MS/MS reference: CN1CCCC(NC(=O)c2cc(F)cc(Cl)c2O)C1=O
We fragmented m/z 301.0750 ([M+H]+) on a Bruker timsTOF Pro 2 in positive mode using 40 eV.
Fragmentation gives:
172.9801 (999) C7H3ClFO2+, 144.9853 (55) C6H3ClFO+, 129.1025 (530) C6H13N2O+, 116.9906 (198) C5H3ClF+, 112.0758 (36) C6H10NO+, 111.0919 (152) C6H11N2+, 84.0813 (691) C5H10N+, 70.0658 (69) C4H8N+
Collision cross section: 162.8
